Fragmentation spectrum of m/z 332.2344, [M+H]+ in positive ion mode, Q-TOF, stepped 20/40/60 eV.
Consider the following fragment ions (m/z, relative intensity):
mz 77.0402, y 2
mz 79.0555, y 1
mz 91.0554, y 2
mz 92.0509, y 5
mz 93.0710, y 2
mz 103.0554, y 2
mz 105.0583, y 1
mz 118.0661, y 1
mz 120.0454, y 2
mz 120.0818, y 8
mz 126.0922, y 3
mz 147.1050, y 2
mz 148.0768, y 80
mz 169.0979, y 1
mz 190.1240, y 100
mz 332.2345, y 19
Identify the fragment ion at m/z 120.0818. C8H10N+
Seeing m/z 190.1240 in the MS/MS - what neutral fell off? C7H14N2O
Based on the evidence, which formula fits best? C19H29N3O2
Top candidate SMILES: CCN(c1ccc(C(=O)NC(C)CN2CCCC2=O)cc1)C(C)C
